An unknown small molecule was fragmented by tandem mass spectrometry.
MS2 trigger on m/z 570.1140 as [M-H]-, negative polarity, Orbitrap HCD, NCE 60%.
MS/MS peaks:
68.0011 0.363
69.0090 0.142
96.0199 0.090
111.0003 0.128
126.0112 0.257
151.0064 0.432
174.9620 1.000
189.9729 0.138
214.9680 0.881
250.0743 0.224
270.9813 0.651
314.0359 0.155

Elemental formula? C27H27Cl2N5O3S
Can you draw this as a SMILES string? Clc1ccc(C2=NN(C(=NC(C(N)=O)C(C)C)NS(=O)(=O)c3ccc(Cl)cc3)CC2c2ccccc2)cc1
